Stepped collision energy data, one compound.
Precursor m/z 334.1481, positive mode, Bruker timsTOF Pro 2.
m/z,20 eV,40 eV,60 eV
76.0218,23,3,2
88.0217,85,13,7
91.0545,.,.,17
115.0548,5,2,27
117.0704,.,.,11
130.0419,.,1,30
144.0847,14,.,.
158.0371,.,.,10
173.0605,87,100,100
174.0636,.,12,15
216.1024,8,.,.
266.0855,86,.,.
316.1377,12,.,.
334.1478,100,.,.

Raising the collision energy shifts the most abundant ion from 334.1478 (C18H24NO3S+) to 173.0605 (C11H9O2+).
- Which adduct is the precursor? [M+H]+
- Assigned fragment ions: 316.1377 C18H22NO2S+, 266.0855 C13H16NO3S+, 173.0605 C11H9O2+, 144.0847 C7H14NS+, 130.0419 C9H6O+, 117.0704 C9H9+, 115.0548 C9H7+, 91.0545 C7H7+
- Elemental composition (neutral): C18H23NO3S
- Structure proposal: CCc1ccc2occ(C(=O)N3CCS(=O)C(C)(C)CC3)c2c1
